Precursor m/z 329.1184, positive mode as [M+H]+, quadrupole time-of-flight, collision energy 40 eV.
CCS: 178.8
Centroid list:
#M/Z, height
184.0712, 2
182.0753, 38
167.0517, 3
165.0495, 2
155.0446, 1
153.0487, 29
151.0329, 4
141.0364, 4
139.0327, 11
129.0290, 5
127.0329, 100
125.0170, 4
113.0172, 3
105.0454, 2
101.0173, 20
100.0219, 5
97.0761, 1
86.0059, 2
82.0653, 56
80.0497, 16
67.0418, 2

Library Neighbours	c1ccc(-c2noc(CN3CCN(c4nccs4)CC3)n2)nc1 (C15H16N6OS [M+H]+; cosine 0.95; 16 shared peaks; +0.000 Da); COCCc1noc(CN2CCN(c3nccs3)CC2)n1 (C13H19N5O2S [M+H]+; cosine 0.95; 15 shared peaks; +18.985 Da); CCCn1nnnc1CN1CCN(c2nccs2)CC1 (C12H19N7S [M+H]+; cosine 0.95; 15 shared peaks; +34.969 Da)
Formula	C15H16N6OS
Fragments	182.0753 C8H12N3S+; 153.0487 C7H9N2S+; 151.0329 C7H7N2S+; 139.0327 C6H7N2S+; 127.0329 C5H7N2S+; 101.0173 C3H5N2S+; 82.0653 C5H8N+; 80.0497 C5H6N+
Name	1-{[3-(pyridin-3-yl)-1,2,4-oxadiazol-5-yl]methyl}-4-(1,3-thiazol-2-yl)piperazine
Smiles	N1(c2nccs2)CCN(Cc2nc(-c3cccnc3)no2)CC1
